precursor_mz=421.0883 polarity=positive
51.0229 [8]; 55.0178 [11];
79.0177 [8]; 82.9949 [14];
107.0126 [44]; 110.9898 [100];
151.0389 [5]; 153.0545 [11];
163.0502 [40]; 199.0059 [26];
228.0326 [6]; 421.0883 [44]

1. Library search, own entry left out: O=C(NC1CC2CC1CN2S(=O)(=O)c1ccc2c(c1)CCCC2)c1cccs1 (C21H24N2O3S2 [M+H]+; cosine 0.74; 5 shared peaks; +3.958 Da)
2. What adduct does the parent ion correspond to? [M+H]+
3. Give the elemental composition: C19H20N2O5S2
4. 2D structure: O=C(NC1CC2CC1CN2S(=O)(=O)c1ccc2c(c1)OCCO2)c1cccs1
5. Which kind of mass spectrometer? Orbitrap ID-X, MSn scans merged into one pseudo-MS2
6. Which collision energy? stepped or merged NCE 20/30/40/45/60
